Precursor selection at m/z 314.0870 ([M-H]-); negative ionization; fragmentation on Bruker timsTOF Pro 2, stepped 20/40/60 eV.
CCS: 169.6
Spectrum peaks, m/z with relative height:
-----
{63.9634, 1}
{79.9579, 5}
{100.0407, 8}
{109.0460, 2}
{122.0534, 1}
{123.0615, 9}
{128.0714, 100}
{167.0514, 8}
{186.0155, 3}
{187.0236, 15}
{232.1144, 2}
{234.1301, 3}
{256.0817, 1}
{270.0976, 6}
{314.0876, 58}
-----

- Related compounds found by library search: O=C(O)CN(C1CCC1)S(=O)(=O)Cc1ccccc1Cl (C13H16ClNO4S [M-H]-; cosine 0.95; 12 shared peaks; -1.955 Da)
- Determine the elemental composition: C14H18FNO4S
- What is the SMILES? Cc1ccc(CS(=O)(=O)N(CC(=O)O)C2CCC2)cc1F
